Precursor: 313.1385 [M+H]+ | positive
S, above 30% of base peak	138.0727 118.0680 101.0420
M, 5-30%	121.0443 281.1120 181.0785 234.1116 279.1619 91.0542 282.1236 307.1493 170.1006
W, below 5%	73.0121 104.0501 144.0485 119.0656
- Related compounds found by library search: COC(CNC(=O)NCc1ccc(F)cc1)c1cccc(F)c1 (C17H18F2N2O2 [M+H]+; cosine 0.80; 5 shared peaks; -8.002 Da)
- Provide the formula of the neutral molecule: C15H21FN2O2S
- Interpreted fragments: 282.1236 C14H19FN2OS+; 138.0727 C8H9FN+; 119.0656 C4H11N2S+; 101.0420 C5H9S+; 91.0542 C7H7+; 73.0121 C3H5S+
- Unsaturation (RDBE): 6
- Inferred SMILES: COC(CNC(=O)NCC1(SC)CC1)c1ccc(F)cc1
- What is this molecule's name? 1-[2-(4-fluorophenyl)-2-methoxyethyl]-3-{[1-(methylsulfanyl)cyclopropyl]methyl}urea
- Instrument: Bruker timsTOF Pro 2
- Collision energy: 20/40/60 eV combined
- CCS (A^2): 250.7
